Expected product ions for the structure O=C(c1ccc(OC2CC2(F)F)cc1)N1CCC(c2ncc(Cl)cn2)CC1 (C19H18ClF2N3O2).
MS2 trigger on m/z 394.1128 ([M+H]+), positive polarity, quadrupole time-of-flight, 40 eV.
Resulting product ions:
77.0204, 44 C3H3F2+
93.0343, 2
121.0290, 100 C7H5O2+
197.0412, 70 C10H7F2O2+
CCS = 197.4
